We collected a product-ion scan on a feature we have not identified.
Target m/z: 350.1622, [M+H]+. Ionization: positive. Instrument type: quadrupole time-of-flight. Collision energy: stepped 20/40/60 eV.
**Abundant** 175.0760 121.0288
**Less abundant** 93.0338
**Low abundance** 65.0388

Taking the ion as [M+H]+, the neutral mass is 350.1622 - 1.0073 = 349.1549 Da.
53 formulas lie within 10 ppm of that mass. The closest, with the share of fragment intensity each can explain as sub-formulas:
C13H25Cl2N7 +0.2 ppm, 100%
C19H19N5O2 +3.0 ppm, 100%
C14H20ClN9 +5.5 ppm, 100%
Both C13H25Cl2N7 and C19H19N5O2 rationalize the MS/MS pattern to the same extent, and the correct formula is C19H19N5O2 (+3.0 ppm, RDBE 13).
Diagnostic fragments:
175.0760 C11H11O2+, loss of C8H9N5
121.0288 C7H5O2+, loss of C12H15N5
93.0338 C6H5O+, loss of C13H15N5O
Product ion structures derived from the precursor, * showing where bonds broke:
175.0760 *C(=O)c1ccc(OCC2CC2)cc1
121.0288 *Oc1ccc(C(*)=O)cc1
93.0338 *Oc1ccc(*)cc1
These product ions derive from Cc1ccc(-n2nccc2NC(=O)c2ccc(OCC3CC3)cc2)nn1, molecular formula C19H19N5O2.
